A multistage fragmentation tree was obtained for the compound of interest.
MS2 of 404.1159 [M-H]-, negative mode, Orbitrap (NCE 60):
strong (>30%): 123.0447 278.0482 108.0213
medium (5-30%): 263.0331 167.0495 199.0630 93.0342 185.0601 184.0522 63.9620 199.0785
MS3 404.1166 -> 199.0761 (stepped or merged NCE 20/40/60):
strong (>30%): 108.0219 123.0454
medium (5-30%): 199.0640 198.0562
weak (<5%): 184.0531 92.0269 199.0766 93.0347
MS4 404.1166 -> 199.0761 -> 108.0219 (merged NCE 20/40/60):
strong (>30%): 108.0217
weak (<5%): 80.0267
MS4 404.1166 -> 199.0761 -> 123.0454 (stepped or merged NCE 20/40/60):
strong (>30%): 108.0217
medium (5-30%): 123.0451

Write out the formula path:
C20H22NO6S- -(C7H11NO4S)-> C13H11O2- -(C7H7)-> C6H4O2-
C20H22NO6S- -(C7H11NO4S)-> C13H11O2- -(C6H4)-> C7H7O2-
{"formula": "C20H23NO6S", "smiles": "c1cccc(Oc2ccc(S(=O)(=O)NC3(C(=O)O)CCCCC3)cc2)c1OC"}
